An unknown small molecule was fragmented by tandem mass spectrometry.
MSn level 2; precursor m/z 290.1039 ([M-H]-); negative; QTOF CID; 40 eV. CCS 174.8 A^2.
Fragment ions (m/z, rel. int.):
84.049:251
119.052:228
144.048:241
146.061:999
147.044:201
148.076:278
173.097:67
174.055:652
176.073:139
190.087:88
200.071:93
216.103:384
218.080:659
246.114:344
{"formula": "C15H17NO5", "smiles": "C1CCOC1C(=O)NC(C(=O)O)c1ccc2c(c1)CCO2"}
